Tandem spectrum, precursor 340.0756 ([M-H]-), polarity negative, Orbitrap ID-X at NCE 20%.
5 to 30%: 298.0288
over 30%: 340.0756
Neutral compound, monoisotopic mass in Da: 341.0834
Give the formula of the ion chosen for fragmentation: C17H14N3O3S-
Assign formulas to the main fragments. 298.0288 C14H8N3O3S-
m/z 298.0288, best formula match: C14H8N3O3S-
Precursor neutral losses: C3H6 (propene) to 298.0288
State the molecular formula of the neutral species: C17H15N3O3S
Unsaturation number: 12
Notes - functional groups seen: ester; amide; benzene ring; pyridine; thiazole
Connectivity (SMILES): CC(C)OC(=O)c1ccc2nc(NC(=O)c3cccnc3)sc2c1
